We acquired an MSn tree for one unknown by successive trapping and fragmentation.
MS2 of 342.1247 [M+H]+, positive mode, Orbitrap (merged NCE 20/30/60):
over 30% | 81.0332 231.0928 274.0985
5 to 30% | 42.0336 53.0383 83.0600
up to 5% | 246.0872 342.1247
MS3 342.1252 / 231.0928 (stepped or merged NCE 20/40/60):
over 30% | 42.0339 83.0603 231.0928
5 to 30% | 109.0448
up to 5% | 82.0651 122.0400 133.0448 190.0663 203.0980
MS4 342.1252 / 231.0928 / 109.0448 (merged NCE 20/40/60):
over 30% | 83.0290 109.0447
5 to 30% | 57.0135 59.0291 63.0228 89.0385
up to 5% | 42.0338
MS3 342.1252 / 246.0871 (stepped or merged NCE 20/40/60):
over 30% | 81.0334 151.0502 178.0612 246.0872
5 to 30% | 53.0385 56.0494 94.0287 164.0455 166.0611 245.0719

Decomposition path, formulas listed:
C18H17FN3O3+, minus C5H5NO2 gives C13H12FN2O+, minus C6H6N2O gives C7H6F+
C18H17FN3O3+, minus C6H5F gives C12H12N3O3+
{"formula": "C18H16FN3O3", "smiles": "CN1C(=O)NC(c2ccc(F)cc2)C2=C1CN(Cc1ccco1)C2=O"}
